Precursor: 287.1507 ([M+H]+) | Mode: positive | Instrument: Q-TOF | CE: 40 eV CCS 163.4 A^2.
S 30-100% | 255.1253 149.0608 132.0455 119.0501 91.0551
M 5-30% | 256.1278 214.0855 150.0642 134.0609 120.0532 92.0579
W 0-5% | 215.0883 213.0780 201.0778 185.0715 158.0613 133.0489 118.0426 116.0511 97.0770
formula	C15H18N4O2
smiles	COCc1ccccc1C(=O)Nc1nnc2n1CCCC2
